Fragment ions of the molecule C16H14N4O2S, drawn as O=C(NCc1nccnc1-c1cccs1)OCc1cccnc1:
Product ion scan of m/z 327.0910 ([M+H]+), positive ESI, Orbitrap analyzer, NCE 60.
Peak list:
Ion m/z | Int.
65.0382 | 23
92.0491 | 100
110.0596 | 10
175.0324 | 6
